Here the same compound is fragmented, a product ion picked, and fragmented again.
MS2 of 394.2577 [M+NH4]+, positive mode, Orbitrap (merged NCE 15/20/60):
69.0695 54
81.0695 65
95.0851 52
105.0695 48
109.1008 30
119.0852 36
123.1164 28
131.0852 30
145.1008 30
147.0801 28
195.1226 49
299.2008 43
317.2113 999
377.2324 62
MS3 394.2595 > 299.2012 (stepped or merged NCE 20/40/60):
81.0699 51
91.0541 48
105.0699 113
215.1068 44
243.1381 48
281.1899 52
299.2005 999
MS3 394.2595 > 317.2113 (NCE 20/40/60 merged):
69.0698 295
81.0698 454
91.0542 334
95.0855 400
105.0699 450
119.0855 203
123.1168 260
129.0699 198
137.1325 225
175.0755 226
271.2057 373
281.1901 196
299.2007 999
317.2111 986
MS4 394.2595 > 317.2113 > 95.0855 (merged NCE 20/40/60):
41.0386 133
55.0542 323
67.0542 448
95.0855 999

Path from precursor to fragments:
C22H36NO5+ -(C2H9NO3)-> C20H27O2+
C22H36NO5+ -(C2H7NO2)-> C20H29O3+ -(C13H18O3)-> C7H11+
Which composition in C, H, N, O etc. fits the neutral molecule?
C22H32O5
Which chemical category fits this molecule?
Prenol lipids / Diterpenoids
What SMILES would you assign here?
CC(=O)OCC(=CC(=O)O)CCC1C(C=O)=CCC2C(C)(C)CCCC12C
